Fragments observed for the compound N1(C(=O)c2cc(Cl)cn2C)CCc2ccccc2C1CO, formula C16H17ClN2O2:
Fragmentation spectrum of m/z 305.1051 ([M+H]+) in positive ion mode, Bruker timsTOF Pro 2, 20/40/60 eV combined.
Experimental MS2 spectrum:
strong (>30%): 142.006 [C6H5ClNO+] 146.097 [C10H12N+]
medium (5-30%): 78.034 [C5H4N+] 87.000 114.011 [C5H5ClN+] 129.070 [C10H9+] 305.105 [C16H18ClN2O2+]
weak (<5%): 79.042 [C5H5N+] 117.070 [C9H9+] 119.086 [C9H11+] 128.063 [C10H8+] 190.087 [C11H12NO2+] 287.094 [C16H16ClN2O+]
Collision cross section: 169.7
